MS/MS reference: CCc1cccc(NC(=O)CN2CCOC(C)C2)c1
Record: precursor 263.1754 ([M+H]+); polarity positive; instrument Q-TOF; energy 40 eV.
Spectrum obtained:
mass/charge	RelativeIntensity	ion
70.0662	3	C4H8N+
84.0815	11	C5H10N+
86.0971	3	C5H12N+
96.0817	8	C6H10N+
99.0687	5	C5H9NO+
114.0922	100	C6H12NO+
